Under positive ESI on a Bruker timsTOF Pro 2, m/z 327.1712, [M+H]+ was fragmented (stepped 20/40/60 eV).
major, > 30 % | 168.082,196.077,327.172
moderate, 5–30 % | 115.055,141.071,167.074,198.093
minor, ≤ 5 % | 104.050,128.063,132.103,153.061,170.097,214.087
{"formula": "C19H22N2O3", "smiles": "COC1CC(CO)N(C(=O)c2ccc(-c3ccccc3)nc2C)C1"}
